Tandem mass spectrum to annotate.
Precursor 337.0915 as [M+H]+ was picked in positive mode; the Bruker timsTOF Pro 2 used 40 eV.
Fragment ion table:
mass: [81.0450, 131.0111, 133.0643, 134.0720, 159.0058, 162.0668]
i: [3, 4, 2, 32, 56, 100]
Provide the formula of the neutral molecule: C15H11F3N4O2
Top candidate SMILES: O=C(NCCc1nnc(-c2ccco2)[nH]1)c1c(F)ccc(F)c1F
